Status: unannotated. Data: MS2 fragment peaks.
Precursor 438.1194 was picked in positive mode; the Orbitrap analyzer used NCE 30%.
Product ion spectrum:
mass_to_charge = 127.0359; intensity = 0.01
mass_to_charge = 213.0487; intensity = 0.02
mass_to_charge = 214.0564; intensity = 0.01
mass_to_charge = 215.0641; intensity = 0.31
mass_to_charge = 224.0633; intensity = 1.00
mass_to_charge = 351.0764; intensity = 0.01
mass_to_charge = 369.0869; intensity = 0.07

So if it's [M+H]+, the molecule itself is 438.1194 - 1.0073 = 437.1121 Da.
Formula: C22H17F2N5OS, -0.1 ppm, RDBE 16 (one of 123 candidates at 5 ppm).
Fragment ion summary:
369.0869 C20H15F2N2OS+, loss of C2H3N3
224.0633 C10H8F2N3O+, loss of C12H10N2S
215.0641 C12H11N2S+, loss of C10H7F2N3O
Answer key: Isavuconazole (C22H17F2N5OS); SMILES CC(c1nc(-c2ccc(C#N)cc2)cs1)C(O)(Cn1cncn1)c1cc(F)ccc1F
What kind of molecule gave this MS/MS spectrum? Benzene and substituted derivatives / Phenylpropanes
